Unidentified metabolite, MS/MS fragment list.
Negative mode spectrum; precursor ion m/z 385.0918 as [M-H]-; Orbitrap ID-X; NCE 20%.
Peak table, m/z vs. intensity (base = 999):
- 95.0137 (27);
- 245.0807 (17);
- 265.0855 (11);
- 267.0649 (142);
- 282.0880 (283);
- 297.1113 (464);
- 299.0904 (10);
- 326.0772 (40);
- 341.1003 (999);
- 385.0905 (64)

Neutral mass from [M-H]-: 385.0918 + 1.0073 = 386.0991 Da.
Considering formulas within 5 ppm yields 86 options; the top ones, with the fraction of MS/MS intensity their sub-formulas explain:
C14H19N4O7P -0.2 ppm, 100%
C15H19ClN4O6 -0.6 ppm, 100%
C20H18O8 -2.8 ppm, 100%
Tie-break: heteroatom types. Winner C20H18O8 (-2.8 ppm, RDBE 12); runner-up C14H19N4O7P needs more element kinds.
Fragment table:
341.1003 C19H17O6-, loss of carbon dioxide (CO2)
326.0772 C18H14O6-, loss of C2H3O2
297.1113 C18H17O4-, loss of C2O4
282.0880 C17H14O4-, loss of C3H3O4
267.0649 C16H11O4-, loss of C4H6O4
Explained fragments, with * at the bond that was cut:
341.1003 *CC1OC(=O)C=C1c1cc(OC)c(-c2ccc(O)cc2)c(O)c1OC
326.0772 *C1OC(=O)C=C1c1cc(OC)c(-c2ccc(O)cc2)c(O)c1OC
Any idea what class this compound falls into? Benzenoids > Benzene and substituted derivatives > Biphenyls and derivatives
Hit: 2-[3-[3-hydroxy-4-(4-hydroxyphenyl)-2,5-dimethoxyphenyl]-5-oxo-2H-furan-2-yl]acetic acid, C20H18O8, COc1cc(C2=CC(=O)OC2CC(=O)O)c(OC)c(O)c1-c1ccc(O)cc1
